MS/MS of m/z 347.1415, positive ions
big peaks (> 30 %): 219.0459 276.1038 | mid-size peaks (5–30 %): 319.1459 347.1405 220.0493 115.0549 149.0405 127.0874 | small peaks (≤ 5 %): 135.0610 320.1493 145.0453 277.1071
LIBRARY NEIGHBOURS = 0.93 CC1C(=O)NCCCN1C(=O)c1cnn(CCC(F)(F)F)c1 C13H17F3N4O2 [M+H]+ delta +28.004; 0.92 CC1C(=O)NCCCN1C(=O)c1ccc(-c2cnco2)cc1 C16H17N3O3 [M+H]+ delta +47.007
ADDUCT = [M+H]+
FORMULA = C18H19FN2O4
PRECURSOR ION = C18H20FN2O4+
FRAGMENTS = 319.1459 C17H20FN2O3+; 276.1038 C15H15FNO3+; 219.0459 C12H8FO3+; 145.0453 C10H6F+; 127.0874 C6H11N2O+
RDBE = 10
SMILES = c1cc(F)ccc1OCc1ccc(C(=O)N2CCCNC(=O)C2C)o1
NAME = 4-{5-[(4-fluorophenoxy)methyl]furan-2-carbonyl}-3-methyl-1,4-diazepan-2-one
INSTRUMENT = Bruker timsTOF Pro 2
COLLISION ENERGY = stepped 20/40/60 eV
CCS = 178.2
